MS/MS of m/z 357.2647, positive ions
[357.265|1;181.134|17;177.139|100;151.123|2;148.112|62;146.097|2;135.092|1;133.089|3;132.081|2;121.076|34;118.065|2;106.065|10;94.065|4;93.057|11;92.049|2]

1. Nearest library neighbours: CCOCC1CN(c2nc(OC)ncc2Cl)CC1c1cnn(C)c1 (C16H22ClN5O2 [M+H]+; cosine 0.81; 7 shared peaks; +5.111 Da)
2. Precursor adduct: [M+H]+
3. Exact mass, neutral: 356.2576
4. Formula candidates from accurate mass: C21H32N4O (-0.5 ppm), C13H34ClFN8 (-1.3 ppm), C16H32F4N4 (+3.1 ppm), C18H33FN4O2 (-3.7 ppm); 16 CHNOPSFCl formulas within 10 ppm
5. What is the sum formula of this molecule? C21H32N4O
6. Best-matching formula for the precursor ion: C21H33N4O+
7. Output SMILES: C1(CNC(CC(C)C)c2ccccn2)CCOC1c1c(C)nn(C)c1C
8. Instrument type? Bruker timsTOF Pro 2
9. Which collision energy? stepped 20/40/60 eV
10. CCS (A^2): 186.7
